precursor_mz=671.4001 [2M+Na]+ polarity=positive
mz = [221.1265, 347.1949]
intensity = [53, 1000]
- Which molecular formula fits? C17H28N2O4
- Report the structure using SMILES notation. O=C(C1CCCCN1C(=O)CC1(O)CCCC1)N1CCOCC1
- What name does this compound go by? 2-(1-hydroxycyclopentyl)-1-[2-(morpholine-4-carbonyl)piperidin-1-yl]ethan-1-one
- MS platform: Bruker timsTOF Pro 2
- Which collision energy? stepped 20/40/60 eV
- CCS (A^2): 249.8
